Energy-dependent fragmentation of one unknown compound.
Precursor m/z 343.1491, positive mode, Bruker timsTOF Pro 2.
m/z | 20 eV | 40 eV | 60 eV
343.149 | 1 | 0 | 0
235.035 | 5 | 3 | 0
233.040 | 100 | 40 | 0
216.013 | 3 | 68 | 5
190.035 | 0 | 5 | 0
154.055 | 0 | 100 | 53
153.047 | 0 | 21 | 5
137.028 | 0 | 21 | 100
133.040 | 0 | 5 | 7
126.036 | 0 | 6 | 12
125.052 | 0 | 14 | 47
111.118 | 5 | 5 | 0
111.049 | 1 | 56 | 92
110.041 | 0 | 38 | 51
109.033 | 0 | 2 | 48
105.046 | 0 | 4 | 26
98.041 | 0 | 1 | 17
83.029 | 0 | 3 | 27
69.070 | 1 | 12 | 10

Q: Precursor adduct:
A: [M+H]+
Q: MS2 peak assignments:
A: 216.013 C8H7FNO3S+; 125.052 C6H6FN2+; 110.041 C6H5FN+; 69.070 C5H9+
Q: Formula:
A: C16H23FN2O3S
Q: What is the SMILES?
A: CC1(NC(=O)c2ccc(F)c(NS(C)(=O)=O)c2)CCCCCC1
